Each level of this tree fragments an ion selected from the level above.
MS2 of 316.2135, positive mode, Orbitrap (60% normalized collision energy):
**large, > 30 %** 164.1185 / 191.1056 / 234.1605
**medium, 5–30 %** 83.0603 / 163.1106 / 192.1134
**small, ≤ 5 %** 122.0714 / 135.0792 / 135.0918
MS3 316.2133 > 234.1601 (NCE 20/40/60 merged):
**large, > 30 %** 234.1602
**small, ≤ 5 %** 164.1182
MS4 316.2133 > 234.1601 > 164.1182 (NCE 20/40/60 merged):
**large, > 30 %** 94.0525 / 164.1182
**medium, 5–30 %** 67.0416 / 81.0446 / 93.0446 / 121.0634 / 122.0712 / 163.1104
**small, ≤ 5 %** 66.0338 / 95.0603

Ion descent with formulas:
C17H26N5O+ -(C4H6N2)-> C13H20N3O+ -(C4H6O)-> C9H14N3+
1. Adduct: [M+H]+
2. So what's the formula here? C17H25N5O
3. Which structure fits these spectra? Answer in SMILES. CC(C)Cc1cc(N2CCC(O)(c3nccn3C)CC2)ncn1
